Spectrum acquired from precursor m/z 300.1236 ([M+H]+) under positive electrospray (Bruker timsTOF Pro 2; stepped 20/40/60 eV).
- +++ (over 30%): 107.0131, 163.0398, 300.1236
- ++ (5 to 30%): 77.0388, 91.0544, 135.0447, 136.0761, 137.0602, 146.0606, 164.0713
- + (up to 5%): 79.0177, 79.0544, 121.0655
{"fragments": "164.0713 C9H10NO2+; 163.0398 C9H7O3+; 146.0606 C9H8NO+; 137.0602 C8H9O2+; 136.0761 C8H10NO+; 135.0447 C8H7O2+; 107.0131 C6H3O2+; 77.0388 C6H5+", "formula": "C17H17NO4", "smiles": "CCc1cc(O)ccc1NC(=O)c1ccc2c(c1)OCCO2"}
